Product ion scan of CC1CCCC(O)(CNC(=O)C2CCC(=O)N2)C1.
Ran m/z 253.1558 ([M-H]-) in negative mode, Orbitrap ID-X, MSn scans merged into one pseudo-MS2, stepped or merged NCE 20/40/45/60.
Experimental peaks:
41.9983: 46 <CNO->
82.0295: 130 <C4H4NO->
85.0404: 89 <C3H5N2O->
113.0356: 31 <C4H5N2O2->
127.0511: 68 <C5H7N2O2->
141.0669: 136 <C6H9N2O2->
235.1453: 123 <C13H19N2O2->
253.1558: 1000 <C13H21N2O3->
